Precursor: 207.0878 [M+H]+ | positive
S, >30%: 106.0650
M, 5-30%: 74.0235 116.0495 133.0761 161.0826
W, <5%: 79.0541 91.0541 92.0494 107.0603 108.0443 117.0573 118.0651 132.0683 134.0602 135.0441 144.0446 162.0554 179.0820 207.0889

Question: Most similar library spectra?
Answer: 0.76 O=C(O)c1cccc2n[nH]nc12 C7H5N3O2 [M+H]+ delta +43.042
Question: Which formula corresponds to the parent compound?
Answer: C9H10N4O2
Question: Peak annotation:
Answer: 161.0826 C8H9N4+; 116.0495 C8H6N+; 74.0235 C2H4NO2+
Question: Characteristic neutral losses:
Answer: CH2O2 (formic acid (or H2O + CO)) to 161.0826
Question: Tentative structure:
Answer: [N-]=[N+]=Nc1ccc(CC(N)C(=O)O)cc1
Question: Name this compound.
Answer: 4-Azido-L-phenylalanine
Question: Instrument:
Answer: Orbitrap ID-X
Question: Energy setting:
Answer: NCE 20
